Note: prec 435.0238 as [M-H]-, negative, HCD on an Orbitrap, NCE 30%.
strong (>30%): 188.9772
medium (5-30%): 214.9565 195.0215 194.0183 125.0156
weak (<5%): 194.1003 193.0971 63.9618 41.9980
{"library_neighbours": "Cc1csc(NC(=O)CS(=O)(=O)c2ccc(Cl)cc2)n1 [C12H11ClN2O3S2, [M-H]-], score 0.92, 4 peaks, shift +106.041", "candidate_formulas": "C25H9FN2O3S (-1.6 ppm), C15H17Cl2F3O7 (+1.7 ppm), C19H17ClN2O4S2 (-1.7 ppm); 191 CHNOPSFCl formulas within 5 ppm", "formula": "C19H17ClN2O4S2", "smiles": "CCOc1ccc(-c2csc(NC(=O)CS(=O)(=O)c3ccc(Cl)cc3)n2)cc1"}
